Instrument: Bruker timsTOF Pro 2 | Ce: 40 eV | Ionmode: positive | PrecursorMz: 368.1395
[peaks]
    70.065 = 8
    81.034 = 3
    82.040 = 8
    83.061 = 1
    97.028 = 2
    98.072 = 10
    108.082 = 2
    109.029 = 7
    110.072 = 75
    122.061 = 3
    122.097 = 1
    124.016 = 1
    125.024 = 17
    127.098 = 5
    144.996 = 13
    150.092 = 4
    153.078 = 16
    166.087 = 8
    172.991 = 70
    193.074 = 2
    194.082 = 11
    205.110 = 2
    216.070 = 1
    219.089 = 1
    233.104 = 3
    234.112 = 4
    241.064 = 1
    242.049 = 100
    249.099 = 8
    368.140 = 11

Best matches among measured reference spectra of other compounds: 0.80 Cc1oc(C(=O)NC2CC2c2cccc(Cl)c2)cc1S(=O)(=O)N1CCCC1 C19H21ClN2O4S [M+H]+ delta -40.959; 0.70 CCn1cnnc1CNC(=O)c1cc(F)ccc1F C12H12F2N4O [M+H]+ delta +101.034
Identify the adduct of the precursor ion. [M+H]+
Candidate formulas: C15H21N5O4S (+2.2 ppm), C14H23ClF5NO2 (-4.2 ppm), C11H25F3N3O3PS (+4.3 ppm), C10H25ClF2N5O3P (-8.0 ppm); 88 CHNOPSFCl formulas within 10 ppm
Which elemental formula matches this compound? C15H21N5O4S
Which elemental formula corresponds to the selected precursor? C15H22N5O4S+
Which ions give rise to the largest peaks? 172.991 C6H5O4S+, 153.078 C6H9N4O+, 110.072 C5H8N3+
Do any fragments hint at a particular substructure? 70.065 = pyrrolinium (proline/pyrrolidine immonium)
Which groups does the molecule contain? amide; sulfonamide; pyrrolidine; furan
Top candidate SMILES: CCn1cnnc1CNC(=O)c1cc(S(=O)(=O)N2CCCC2)c(C)o1
